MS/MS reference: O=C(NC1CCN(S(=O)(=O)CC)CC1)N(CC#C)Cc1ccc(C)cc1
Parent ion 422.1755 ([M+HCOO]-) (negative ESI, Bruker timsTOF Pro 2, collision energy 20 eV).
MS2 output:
376.170 100
348.138 2
272.109 4
271.100 18
201.103 46
93.001 71
